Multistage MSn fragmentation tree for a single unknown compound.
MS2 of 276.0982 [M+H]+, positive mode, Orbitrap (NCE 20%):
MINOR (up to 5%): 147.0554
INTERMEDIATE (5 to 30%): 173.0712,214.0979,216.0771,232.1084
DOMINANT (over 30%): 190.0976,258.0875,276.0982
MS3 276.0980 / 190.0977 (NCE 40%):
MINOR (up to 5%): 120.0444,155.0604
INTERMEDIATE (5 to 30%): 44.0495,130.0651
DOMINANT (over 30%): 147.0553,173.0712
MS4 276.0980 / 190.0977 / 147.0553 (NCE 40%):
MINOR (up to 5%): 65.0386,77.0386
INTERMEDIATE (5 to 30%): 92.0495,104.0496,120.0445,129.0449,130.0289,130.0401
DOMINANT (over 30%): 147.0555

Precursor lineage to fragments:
C13H14N3O4+, minus C3H2O3 gives C10H12N3O+, minus C2H5N gives C8H7N2O+
Question: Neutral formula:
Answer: C13H13N3O4
Question: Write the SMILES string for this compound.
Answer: CC(NC(=O)CC(=O)O)c1nc(=O)c2ccccc2[nH]1
